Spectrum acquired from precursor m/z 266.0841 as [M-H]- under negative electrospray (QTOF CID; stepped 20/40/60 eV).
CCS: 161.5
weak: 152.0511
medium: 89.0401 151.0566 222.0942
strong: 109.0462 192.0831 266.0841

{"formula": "C13H14FNO4", "fragments": "222.0942 C12H13FNO2-, 192.0831 C11H11FNO-, 109.0462 C7H6F-, 89.0401 C7H5-", "smiles": "N(C(=O)c1cccc(F)c1C)C1(C(=O)O)CCOC1"}
